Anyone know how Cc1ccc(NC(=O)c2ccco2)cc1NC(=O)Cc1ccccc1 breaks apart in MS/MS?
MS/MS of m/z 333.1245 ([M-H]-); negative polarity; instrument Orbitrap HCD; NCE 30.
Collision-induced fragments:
{241.061, 1000};{265.097, 532};{333.123, 513};{215.081, 367};{91.055, 277};{117.034, 109};{147.056, 70};{67.018, 40};{173.035, 34}
